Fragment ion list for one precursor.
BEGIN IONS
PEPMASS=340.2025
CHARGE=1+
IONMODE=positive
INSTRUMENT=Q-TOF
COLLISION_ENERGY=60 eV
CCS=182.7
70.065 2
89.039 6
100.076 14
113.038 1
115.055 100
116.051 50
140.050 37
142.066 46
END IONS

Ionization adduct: [M+H]+. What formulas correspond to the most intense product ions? 142.066 C10H8N+; 140.050 C10H6N+; 116.051 C8H6N+; 115.055 C9H7+; 100.076 C5H10NO+. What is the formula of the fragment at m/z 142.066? C10H8N+. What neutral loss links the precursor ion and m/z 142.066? C10H18N2O2. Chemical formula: C20H25N3O2. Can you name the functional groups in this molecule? amide, tertiary amine, nitrile, benzene ring, morpholine, pyrrolidine. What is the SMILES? c1cc(C2(C(=O)N3CCC(CN4CCOCC4)C3)CC2)ccc1C#N.
